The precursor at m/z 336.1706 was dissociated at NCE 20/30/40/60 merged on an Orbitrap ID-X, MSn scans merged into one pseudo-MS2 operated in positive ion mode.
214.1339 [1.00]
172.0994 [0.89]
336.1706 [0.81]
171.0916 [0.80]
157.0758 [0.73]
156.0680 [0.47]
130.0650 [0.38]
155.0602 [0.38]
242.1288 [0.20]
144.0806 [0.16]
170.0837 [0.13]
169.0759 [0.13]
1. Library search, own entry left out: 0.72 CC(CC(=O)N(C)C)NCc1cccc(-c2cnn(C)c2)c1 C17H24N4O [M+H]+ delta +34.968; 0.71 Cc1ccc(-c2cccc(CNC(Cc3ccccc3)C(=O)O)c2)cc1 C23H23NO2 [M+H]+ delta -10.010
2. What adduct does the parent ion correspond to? [M+H]+
3. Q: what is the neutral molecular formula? C20H21N3O2
4. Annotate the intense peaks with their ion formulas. 214.1339 C13H16N3+; 172.0994 C11H12N2+; 171.0916 C11H11N2+; 157.0758 C10H9N2+; 156.0680 C10H8N2+
5. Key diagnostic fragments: 130.0650 = indolylmethyl (quinolinium)
6. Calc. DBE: 12
7. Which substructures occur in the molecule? amide; benzene ring; indole
8. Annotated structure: Cc1c(C=NNC(=O)C(C)Oc2ccccc2)c2ccccc2n1C
